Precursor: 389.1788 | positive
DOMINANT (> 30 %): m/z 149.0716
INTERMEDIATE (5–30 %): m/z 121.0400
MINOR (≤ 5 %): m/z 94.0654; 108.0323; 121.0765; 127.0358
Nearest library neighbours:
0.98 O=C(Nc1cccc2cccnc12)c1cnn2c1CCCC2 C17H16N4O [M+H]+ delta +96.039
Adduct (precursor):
[M+H]+
exact_mass_neutral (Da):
388.1711
Top-ranked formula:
C20H22F2N4O2
Write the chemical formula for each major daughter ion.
121.0400 C6H5N2O+
Q: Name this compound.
N-{1-[(2,4-difluorophenyl)methyl]-2-oxopiperidin-3-yl}-4H,5H,6H,7H-pyrazolo[1,5-a]pyridine-3-carboxamide
Candidate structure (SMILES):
n1cc(C(=O)NC2CCCN(Cc3ccc(F)cc3F)C2=O)c2n1CCCC2
Which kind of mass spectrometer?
Bruker timsTOF Pro 2
CE:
60 eV
CCS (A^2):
194.9
